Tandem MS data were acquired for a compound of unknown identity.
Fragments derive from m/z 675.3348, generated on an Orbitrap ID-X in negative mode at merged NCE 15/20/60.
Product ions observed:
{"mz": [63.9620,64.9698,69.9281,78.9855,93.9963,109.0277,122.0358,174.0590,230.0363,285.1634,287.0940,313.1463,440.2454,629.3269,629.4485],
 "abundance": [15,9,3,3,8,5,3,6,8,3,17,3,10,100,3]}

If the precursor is [M+HCOO]-, then M = 675.3348 - 44.9982 = 630.3366 Da.
225 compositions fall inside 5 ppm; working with C32H47FN6O4S (+0.4 ppm; RDBE 12).
Identify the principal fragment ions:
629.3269 C32H46FN6O4S-, loss of formic acid from the adduct (CH2O2)
285.1634 C14H25N2O2S-, loss of C19H23FN4O4
174.0590 C7H12NO2S-, loss of C26H36FN5O4
93.9963 CH4NO2S-, loss of C32H44FN5O4
78.9855 CH3O2S-, loss of C32H45FN6O4
64.9698 HO2S-, loss of C33H47FN6O4
63.9620 O2S-, loss of C33H48FN6O4
Interpreted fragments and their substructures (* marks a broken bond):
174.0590 *C1CCC(NS(C)(=O)=O)CC1
93.9963 *NS(C)(=O)=O
78.9855 *S(C)(=O)=O
Structural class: Organooxygen compounds / Ethers
Best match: Fc1ccc(Oc2cncnc2N2CC3(CCN(CC4CCC(NS(C)(=O)=O)CC4)CC3)C2)c(C(=O)N(C(C)C)C(C)C)c1 [C32H47FN6O4S]
